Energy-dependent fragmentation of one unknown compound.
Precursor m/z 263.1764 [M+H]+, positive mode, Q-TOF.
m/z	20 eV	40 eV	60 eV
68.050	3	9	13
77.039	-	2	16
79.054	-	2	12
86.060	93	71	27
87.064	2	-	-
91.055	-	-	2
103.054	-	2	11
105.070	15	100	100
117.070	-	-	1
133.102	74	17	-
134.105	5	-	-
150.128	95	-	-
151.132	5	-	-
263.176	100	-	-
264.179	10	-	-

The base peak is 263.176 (C15H23N2O2+) when the collision energy is low and 105.070 (C8H9+) when it is high.
- Note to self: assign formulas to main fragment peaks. 150.128 C10H16N+; 133.102 C10H13+; 105.070 C8H9+; 103.054 C8H7+; 86.060 C4H8NO+; 79.054 C6H7+; 77.039 C6H5+; 68.050 C4H6N+
- What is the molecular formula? C15H22N2O2
- Putative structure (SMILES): Cc1ccccc1CC(C)NC(=O)C1CC(O)CN1
